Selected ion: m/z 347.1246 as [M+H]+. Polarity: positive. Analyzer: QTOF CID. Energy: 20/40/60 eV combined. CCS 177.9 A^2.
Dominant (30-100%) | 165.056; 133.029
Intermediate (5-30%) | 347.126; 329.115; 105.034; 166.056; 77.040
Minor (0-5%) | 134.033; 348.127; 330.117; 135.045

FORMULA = C17H18N2O6
GROUPS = carboxylic acid; amide; methoxy; benzene ring
SMILES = COc1ccc(CNC(=O)c2ncoc2C2CCCO2)cc1C(=O)O
NAME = 2-methoxy-5-({[5-(oxolan-2-yl)-1,3-oxazol-4-yl]formamido}methyl)benzoic acid
